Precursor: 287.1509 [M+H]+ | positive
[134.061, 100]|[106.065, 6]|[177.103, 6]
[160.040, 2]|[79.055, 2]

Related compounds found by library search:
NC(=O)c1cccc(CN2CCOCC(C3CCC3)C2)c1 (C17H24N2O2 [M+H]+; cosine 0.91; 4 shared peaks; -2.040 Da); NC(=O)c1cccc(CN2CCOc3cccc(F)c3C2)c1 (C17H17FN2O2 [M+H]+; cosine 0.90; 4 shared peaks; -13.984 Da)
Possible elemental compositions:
C7H20ClFN8O (+1.3 ppm), C15H18N4O2 (+2.3 ppm), C10H19ClN8 (+5.3 ppm), C9H20F2N4O4 (-5.7 ppm), C7H23ClN8S (-6.5 ppm); 23 CHNOPSFCl formulas within 10 ppm
Empirical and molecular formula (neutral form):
C15H18N4O2
Give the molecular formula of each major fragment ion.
177.103 C10H13N2O+; 134.061 C8H8NO+; 106.065 C7H8N+
Structural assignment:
CN(Cc1cccc(C(N)=O)c1)Cc1nnc(C2CC2)o1
Which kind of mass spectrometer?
Bruker timsTOF Pro 2
Energy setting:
40 eV
CCS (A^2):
164.8
